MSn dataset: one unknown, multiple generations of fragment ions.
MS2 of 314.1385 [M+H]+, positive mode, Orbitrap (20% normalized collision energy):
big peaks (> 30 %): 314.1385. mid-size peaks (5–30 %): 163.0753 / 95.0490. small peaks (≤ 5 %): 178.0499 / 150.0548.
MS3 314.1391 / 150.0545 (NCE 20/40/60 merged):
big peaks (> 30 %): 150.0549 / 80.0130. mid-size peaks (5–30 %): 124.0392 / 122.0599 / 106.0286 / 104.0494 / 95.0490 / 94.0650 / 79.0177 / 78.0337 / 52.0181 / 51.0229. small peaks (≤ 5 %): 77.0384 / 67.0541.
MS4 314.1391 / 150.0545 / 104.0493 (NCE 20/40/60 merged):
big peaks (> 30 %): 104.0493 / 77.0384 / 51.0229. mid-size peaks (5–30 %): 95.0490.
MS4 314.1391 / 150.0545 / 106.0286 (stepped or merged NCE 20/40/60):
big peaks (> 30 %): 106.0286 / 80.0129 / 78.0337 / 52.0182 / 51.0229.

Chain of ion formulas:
C18H20NO4+, minus C10H12O2 gives C8H8NO2+, minus CH2O2 gives C7H6N+
C18H20NO4+, minus C10H12O2 gives C8H8NO2+, minus C2H4O gives C6H4NO+
formula: C18H19NO4
smiles: CCCOc1cccc(C(=O)Nc2ccc3c(c2)OCCO3)c1
